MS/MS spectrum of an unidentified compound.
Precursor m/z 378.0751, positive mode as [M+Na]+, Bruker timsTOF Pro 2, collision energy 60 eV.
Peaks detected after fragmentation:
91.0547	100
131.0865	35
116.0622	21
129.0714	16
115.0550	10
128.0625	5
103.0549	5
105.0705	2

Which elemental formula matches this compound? C17H16F3NO2S. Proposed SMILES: O=S(=O)(NC(c1ccccc1)C1CC1)c1ccccc1C(F)(F)F.
